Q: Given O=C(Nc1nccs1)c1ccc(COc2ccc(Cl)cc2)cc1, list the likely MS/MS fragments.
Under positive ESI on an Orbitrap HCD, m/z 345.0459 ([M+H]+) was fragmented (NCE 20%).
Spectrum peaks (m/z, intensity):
118.0412 [12%] 217.0429 [6%] 218.0507 [27%] 245.0361 [100%] 327.0350 [3%] 345.0452 [70%]
